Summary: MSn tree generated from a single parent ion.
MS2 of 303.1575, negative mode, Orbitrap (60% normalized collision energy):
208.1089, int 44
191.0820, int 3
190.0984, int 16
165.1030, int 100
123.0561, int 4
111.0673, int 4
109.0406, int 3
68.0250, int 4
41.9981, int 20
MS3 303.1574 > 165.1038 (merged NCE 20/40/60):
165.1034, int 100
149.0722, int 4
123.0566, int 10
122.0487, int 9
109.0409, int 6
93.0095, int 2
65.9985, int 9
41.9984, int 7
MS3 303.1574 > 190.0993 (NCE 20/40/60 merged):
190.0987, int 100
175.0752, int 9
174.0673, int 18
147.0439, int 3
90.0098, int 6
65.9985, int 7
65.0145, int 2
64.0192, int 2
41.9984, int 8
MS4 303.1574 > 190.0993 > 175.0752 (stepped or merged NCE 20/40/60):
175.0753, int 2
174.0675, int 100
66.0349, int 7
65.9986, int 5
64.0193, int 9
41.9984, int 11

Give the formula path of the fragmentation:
C14H19N6O2- -(C5H6N4O)-> C9H13N2O-
C14H19N6O2- -(C4H7N3O)-> C10H12N3O- -(CH3)-> C9H9N3O-
{"adduct": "[M-H]-", "formula": "C14H20N6O2", "smiles": "Cc1nc(C(C)(C)C)[nH]c(=O)c1C(=O)NC(C)c1ncn[nH]1"}
